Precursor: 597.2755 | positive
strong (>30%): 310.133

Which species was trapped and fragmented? [2M+Na]+. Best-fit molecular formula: C16H18FN3O. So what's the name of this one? 1-(2-cyano-3-fluorophenyl)-octahydro-1H-indole-2-carboxamide. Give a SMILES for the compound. N#Cc1c(F)cccc1N1C(C(N)=O)CC2CCCCC21. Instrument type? Bruker timsTOF Pro 2. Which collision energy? 60 eV. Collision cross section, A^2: 246.7.
